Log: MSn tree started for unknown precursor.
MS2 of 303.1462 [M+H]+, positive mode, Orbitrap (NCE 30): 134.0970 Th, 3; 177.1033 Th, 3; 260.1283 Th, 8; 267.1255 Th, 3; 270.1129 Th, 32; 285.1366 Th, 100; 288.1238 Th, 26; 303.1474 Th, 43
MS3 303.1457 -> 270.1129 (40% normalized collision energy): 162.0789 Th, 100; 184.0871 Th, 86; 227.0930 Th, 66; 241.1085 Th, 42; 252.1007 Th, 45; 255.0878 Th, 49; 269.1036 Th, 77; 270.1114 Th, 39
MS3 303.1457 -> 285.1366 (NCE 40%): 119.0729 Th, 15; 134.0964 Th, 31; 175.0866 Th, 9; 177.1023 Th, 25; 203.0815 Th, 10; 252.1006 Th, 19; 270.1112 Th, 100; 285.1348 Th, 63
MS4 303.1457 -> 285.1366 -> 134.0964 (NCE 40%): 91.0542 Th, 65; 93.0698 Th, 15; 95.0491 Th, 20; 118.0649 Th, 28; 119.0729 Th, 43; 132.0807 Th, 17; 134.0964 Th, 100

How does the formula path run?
C15H19N4O3+ -(CH5O)-> C14H14N4O2+
C15H19N4O3+ -(H2O)-> C15H17N4O2+ -(C6H5N3O2)-> C9H12N+
Formula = C15H18N4O3
Smiles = Cc1c(NC(=O)c2c(C(=O)O)cnn2C)cccc1N(C)C
